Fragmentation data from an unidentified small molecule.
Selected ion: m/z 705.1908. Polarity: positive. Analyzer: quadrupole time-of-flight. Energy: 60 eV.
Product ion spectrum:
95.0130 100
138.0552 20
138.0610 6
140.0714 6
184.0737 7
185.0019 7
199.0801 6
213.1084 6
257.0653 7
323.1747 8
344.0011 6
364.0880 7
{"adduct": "[2M+Na]+", "neutral_mass": "341.1012", "precursor_ion": "C34H30N6NaO10+", "fragments": "140.0714 C7H10NO2+; 138.0552 C7H8NO2+; 95.0130 C5H3O2+", "formula": "C17H15N3O5", "rdbe": "12", "groups": "ester, amide, methoxy, benzene ring, furan", "smiles": "COC(=O)c1ccc(-c2noc(C(C)NC(=O)c3ccoc3)n2)cc1"}
